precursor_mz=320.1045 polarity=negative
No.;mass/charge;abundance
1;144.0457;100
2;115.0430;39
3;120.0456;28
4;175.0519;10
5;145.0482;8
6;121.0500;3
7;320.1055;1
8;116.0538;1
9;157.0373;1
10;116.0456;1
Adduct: [M-H]-
Neutral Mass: 321.1113
Formula: C18H15N3O3
Fragments: 175.0519 C9H7N2O2-, 144.0457 C9H6NO-, 120.0456 C7H6NO-, 115.0430 C8H5N-
Groups: amide; benzene ring
Smiles: NC(=O)c1ccc(CNC(=O)c2ccc(-c3cnco3)cc2)cc1
Instrument: Bruker timsTOF Pro 2
Collision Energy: 40 eV
Ccs: 185.1
